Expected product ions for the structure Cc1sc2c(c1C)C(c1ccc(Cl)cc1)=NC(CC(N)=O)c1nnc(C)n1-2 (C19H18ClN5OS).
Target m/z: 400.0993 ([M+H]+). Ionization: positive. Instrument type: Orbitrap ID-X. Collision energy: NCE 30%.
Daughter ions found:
383.0735:100[C19H16ClN4OS+] 341.0627:66[C17H14ClN4S+] 342.0704:23 246.0701:19[C12H12N3OS+] 355.0774:18[C18H16ClN4S+] 400.1000:18[C19H19ClN5OS+] 359.0619:15 218.0751:9[C11H12N3S+] 340.0672:7[C18H15ClN3S+] 314.0518:7[C16H13ClN3S+] 289.0569:6[C15H14ClN2S+] 274.0456:3[C15H13ClNS+]
